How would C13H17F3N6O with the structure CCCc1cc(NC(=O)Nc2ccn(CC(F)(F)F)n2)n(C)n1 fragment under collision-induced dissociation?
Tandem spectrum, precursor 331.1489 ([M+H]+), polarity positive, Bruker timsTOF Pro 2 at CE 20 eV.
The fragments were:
{"ions": [[140.119, 4], [166.059, 66], [166.098, 100], [331.150, 34]]}
